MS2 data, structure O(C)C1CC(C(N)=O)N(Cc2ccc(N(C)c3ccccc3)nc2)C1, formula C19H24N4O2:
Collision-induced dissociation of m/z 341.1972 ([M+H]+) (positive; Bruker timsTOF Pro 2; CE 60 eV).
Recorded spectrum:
{"moz": [77.0396,92.0504,93.0580,94.0658,100.0763,104.0501,154.0665,167.0738,168.0802,170.0917,180.0811,181.0778,182.0841,183.0920,185.1082,195.0926,196.0996,197.1076,199.1235], "intensity": [0.19,0.20,0.88,1.00,0.10,0.21,0.11,0.12,0.20,0.28,0.30,0.55,0.36,0.57,0.18,0.21,0.27,0.73,0.11]}
CCS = 181.7
